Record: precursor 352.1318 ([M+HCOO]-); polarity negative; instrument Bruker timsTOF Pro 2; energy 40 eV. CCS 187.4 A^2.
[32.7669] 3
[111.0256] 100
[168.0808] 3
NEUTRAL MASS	307.1332
FORMULA	C15H18FN3O3
FRAGMENTS	111.0256 C6H4FO-
SMILES	Cc1cc(CNC(=O)NCC(C)Oc2cccc(F)c2)no1
